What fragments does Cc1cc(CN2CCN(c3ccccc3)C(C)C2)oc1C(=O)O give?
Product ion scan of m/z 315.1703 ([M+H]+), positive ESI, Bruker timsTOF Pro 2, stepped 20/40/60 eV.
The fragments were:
93.034 | 8% C6H5O+
106.066 | 11% C7H8N+
111.045 | 13% C6H7O2+
120.082 | 21% C8H10N+
132.082 | 11% C9H10N+
133.087 | 7%
134.098 | 100% C9H12N+
139.040 | 71% C7H7O3+
161.108 | 16% C10H13N2+
175.124 | 15% C11H15N2+
176.131 | 50% C11H16N2+
315.171 | 87% C18H23N2O3+
